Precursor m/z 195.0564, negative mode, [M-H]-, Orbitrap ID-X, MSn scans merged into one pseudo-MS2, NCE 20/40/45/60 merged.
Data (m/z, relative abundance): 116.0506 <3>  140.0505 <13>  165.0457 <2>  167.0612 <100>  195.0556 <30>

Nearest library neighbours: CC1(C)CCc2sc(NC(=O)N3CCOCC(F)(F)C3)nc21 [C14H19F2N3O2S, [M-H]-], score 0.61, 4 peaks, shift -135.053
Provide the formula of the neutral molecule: C12H8N2O
Which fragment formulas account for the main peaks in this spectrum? 167.0612 C11H7N2-
Compute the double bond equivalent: 10
Class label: Alkaloids and derivatives / Harmala alkaloids
Biosynthetic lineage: Alkaloids; Tryptophan alkaloids
Substructures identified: aldehyde, benzene ring, pyridine, indole
Structure, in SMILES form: O=Cc1nccc2c1[nH]c1ccccc12
Name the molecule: 9H-pyrido[3,4-b]indole-1-carbaldehyde
Reported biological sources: Picrasma quassioides
